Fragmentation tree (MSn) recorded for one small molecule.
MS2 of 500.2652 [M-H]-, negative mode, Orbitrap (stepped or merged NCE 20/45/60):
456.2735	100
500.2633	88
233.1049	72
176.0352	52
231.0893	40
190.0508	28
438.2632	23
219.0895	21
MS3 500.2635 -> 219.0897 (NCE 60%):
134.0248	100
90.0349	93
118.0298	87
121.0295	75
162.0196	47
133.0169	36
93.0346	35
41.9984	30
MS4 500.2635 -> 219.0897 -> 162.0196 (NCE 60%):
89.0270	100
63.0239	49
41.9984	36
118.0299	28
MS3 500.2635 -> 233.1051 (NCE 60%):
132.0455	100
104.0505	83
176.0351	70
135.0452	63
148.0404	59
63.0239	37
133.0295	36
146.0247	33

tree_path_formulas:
C28H38NO7- -(C16H25O4)-> C12H13NO3- -(C4H9)-> C8H4NO3-
C28H38NO7- -(C15H23O4)-> C13H15NO3-
Question: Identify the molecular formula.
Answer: C28H39NO7
Question: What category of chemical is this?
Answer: Carboxylic acids and derivatives / Amino acids, peptides, and analogues
Question: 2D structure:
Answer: C(C)(C)C(C(=O)O)N1Cc2c(cc(O)c3c2OC2(C3)C(C)CCC3C(C)(C)C(O)C(O)CC32C)C1=O
